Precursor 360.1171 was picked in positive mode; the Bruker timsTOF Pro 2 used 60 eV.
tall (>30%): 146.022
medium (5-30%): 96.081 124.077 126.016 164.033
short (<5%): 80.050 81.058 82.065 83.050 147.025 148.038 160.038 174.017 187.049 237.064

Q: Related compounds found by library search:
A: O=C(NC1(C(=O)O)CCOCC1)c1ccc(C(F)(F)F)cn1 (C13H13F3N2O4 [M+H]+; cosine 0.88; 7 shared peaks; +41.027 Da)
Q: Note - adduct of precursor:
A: [M+H]+
Q: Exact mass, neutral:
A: 359.1093
Q: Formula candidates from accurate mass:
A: C15H16F3N3O4 (+1.5 ppm), C13H24ClF2N3S2 (+8.4 ppm), C20H16F3NO2 (-9.7 ppm); 92 CHNOPSFCl formulas within 10 ppm
Q: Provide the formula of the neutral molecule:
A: C15H16F3N3O4
Q: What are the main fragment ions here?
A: 237.064 C12H8F3N2+, 174.017 C7H3F3NO+, 146.022 C6H3F3N+, 96.081 C6H10N+, 82.065 C5H8N+
Q: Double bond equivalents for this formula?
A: 8
Q: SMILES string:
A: CNC(=O)C1CCC(C(=O)O)N(C(=O)c2ccc(C(F)(F)F)cn2)C1
